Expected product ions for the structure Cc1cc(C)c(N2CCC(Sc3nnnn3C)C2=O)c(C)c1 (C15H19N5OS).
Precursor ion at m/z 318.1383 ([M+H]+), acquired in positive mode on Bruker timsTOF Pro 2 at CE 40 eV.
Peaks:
73.0113:140[C3H5S+] 91.0550:44 119.0866:315[C9H11+] 121.1012:41[C9H13+] 130.0652:64[C9H8N+] 131.0734:605[C9H9N+] 133.0893:64[C9H11N+] 135.1048:45[C9H13N+] 146.0971:999[C10H12N+] 148.1124:872[C10H14N+] 158.0971:195[C11H12N+] 160.0759:93[C10H10NO+] 161.0843:77 172.1126:55[C12H14N+] 174.1284:61[C12H16N+] 175.0995:44 200.1074:82[C13H14NO+] 201.1148:82 202.1229:491[C13H16NO+] 234.0956:630[C13H16NOS+]
